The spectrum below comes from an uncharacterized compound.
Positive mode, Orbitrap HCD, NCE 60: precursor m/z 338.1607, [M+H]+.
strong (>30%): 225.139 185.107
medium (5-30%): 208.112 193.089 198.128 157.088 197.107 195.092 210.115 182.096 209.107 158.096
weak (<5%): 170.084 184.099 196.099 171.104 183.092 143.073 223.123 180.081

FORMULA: C18H19N5O2
GROUPS: carboxylic acid, aniline nitrogen, benzene ring, pyridine, pyrrolidine
SMILES: CCc1cc(N2CCC(n3cc(C(=O)O)nn3)C2)c2ccccc2n1
